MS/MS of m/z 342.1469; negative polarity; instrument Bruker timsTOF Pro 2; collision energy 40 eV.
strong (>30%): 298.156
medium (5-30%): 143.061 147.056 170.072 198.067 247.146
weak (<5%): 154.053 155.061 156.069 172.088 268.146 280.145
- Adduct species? [M-H]-
- Chemical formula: C18H21N3O4
- Best-matching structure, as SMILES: O=C(CC1CCCCO1)NCc1cccc(-n2ccc(C(=O)O)n2)c1
